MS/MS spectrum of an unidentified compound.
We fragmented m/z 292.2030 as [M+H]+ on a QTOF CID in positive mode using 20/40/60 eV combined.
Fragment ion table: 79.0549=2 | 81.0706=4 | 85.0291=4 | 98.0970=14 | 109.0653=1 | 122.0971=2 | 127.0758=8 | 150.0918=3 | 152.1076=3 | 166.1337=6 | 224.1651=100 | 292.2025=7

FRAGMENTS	224.1651 C13H22NO2+, 127.0758 C7H11O2+, 98.0970 C6H12N+
FORMULA	C16H25N3O2
RDBE	6
SMILES	O=C(CCC1CCCO1)N1CCCCC1Cn1cccn1
